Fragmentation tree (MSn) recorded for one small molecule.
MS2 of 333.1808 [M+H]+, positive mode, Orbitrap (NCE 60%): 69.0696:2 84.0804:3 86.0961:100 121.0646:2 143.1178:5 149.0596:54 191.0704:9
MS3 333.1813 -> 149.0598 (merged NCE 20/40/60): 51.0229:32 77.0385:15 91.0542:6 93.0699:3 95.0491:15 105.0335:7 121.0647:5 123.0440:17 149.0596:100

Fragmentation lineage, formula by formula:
C18H25N2O4+ -(C9H16N2O2)-> C9H9O2+
1. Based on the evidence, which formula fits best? C18H24N2O4
2. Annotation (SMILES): O=C(CCc1ccc2c(c1)OCCO2)NCC(=O)N1CCCCC1
